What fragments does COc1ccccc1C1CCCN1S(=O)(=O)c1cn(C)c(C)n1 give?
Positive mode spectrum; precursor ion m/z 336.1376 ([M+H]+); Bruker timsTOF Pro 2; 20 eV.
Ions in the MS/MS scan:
336.1385/100;
228.0808/94;
161.0971/66;
188.0497/13;
159.0230/11
